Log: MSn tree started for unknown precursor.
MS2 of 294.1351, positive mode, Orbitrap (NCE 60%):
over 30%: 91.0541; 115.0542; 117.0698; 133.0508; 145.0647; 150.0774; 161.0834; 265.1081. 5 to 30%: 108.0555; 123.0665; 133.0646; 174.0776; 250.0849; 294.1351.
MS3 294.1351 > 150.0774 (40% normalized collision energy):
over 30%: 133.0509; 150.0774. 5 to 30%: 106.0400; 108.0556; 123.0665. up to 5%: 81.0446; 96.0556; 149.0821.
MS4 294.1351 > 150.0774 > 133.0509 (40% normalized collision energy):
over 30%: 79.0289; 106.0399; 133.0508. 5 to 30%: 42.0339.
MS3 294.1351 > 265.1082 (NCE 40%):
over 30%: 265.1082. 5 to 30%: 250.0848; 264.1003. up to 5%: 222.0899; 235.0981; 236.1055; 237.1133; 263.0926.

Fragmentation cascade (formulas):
C16H16N5O+ -(C10H8O)-> C6H8N5+ -(H3N)-> C6H5N4+
C16H16N5O+ -(CH3N)-> C15H13N4O+
adduct: [M+H-H2O]+
formula: C16H17N5O2
smiles: Cn1cnc2c(NCC(O)c3ccc4c(c3)CCO4)ncnc21
